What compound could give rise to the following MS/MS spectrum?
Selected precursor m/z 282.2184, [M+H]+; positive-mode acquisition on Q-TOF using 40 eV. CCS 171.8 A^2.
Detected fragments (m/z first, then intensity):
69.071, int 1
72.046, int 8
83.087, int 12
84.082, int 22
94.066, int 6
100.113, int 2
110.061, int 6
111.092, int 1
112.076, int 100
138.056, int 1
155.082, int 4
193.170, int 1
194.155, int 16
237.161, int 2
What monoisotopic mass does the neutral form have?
281.2103
What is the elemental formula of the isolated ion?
C15H28N3O2+
Which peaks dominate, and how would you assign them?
194.155 C12H20NO+; 112.076 C6H10NO+; 84.082 C5H10N+; 83.087 C6H11+; 72.046 C3H6NO+
Fragment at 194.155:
C12H20NO+
Identify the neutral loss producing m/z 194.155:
C3H8N2O
Motif-indicating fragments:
84.082 = tetrahydropyridinium (piperidine type)
Formula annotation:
C15H27N3O2
Equivalents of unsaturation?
4
Substructure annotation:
amide, urea, piperidine
Structural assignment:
CN(C)C(=O)N1CCC(C(=O)NC2CCCCC2)CC1
